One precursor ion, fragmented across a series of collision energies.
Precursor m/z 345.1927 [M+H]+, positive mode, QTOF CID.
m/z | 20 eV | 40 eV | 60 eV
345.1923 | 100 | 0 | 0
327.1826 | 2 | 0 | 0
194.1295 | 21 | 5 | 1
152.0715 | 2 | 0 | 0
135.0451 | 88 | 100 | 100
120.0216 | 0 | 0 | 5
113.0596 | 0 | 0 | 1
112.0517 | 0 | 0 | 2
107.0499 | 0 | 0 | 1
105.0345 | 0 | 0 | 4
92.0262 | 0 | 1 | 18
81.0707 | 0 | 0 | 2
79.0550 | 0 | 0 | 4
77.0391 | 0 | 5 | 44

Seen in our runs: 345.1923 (C18H25N4O3+) tops the low-energy scan, 135.0451 (C8H7O2+) tops the high-energy scan.
formula	C18H24N4O3
smiles	C(=O)(NC1CCCCC1Cc1n[nH]c(=O)n1C)c1ccccc1OC
